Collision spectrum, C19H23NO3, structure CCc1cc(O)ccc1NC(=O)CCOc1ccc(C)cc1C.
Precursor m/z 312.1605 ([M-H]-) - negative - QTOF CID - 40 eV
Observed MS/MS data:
106.043=2(C7H6O-) 121.066=100(C8H9O-) 134.062=16(C8H8NO-) 162.056=26(C9H8NO2-)
Ion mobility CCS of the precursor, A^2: 189.5
